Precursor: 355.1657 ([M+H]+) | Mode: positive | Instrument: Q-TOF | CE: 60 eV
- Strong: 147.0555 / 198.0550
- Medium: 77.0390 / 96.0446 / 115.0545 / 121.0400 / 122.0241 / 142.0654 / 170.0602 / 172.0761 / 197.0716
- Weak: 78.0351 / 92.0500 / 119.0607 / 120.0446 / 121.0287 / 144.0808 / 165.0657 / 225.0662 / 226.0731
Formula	C20H22N2O4
Rdbe	11
Groups	amide; alcohol; benzene ring; pyridine
Smiles	O=C(NC1CC(O)C12CCOCC2)c1cnccc1Oc1ccccc1
